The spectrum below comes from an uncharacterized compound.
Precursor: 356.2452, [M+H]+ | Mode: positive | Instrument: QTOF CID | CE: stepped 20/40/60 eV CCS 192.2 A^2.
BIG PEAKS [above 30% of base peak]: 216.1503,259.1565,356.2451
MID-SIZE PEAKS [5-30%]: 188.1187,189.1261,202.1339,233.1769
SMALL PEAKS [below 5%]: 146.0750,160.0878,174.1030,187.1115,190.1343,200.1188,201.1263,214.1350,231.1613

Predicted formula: C20H29N5O
SMILES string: O=C(NC1CC=CCC1)N1CCC(c2nccc(N3CCCC3)n2)CC1
